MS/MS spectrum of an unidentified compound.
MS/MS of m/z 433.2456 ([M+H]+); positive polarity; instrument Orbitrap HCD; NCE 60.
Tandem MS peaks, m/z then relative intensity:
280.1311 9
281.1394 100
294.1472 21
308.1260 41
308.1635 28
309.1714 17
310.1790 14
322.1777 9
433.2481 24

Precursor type [M+H]+; M(neutral) = 433.2456 - 1.0073 = 432.2383 Da.
Taking C23H28N8O from the 51 candidates at 5 ppm (-0.7 ppm error, RDBE 14).
MS2 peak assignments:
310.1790 C16H20N7+, loss of C7H9NO
308.1260 C15H14N7O+, loss of C8H15N
294.1472 C15H16N7+, loss of C8H13NO
280.1311 C14H14N7+, loss of C9H15NO
Fragmentation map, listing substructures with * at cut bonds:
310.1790 *c1cc2c3c(ncn3C)c(Nc3cc(C)n(C)n3)nc2n1CC
308.1260 *C(=O)c1cc2c3c(ncn3C)c(Nc3cc(C)n(C)n3)nc2n1*
280.1311 *c1cc2c3c(ncn3C)c(Nc3cc(C)n(C)n3)nc2n1*
Formula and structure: C23H28N8O; Cn1cnc2c(Nc3cc(C)n(C)n3)nc3c(cc(C(=O)N(C4CC4)C4CC4)n3CC)c21
Predicted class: Organoheterocyclic compounds > Pyrrolopyridines
